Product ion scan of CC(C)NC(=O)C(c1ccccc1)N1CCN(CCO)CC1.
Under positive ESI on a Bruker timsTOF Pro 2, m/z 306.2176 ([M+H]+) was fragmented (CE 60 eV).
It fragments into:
106.066 100 C7H8N+
105.070 11
100.076 10 C5H10NO+
99.092 30 C5H11N2+
97.076 20 C5H9N2+
91.054 83 C7H7+
79.054 42 C6H7+
77.039 12 C6H5+
Ion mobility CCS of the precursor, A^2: 176.4
